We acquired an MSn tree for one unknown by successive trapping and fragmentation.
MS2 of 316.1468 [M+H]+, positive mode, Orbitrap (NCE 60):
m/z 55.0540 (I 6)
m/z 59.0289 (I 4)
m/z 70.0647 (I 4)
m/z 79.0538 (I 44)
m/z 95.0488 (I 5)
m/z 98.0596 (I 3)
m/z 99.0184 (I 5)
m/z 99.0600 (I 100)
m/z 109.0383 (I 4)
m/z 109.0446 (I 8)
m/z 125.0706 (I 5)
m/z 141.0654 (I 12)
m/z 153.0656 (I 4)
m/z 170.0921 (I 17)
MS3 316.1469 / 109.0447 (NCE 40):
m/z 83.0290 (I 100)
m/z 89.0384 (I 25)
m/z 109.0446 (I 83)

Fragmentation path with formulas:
C14H20F2N3O3+, minus C7H14FN3O3 gives C7H6F+
Formula: C14H19F2N3O3
Smiles: O=C1NC(=O)C2(CCCN(C(=O)C3CCC(F)(F)CC3)C2)N1
